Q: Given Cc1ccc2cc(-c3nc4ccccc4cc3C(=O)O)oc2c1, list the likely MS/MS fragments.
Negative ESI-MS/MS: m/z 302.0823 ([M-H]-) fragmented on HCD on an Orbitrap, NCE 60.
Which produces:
high [over 30%]: [230.0964 [C17H12N-] 258.0913 [C18H12NO-]]
mid [5 to 30%]: [168.0445 229.0885 [C17H11N-]]
low [up to 5%]: [154.0654]
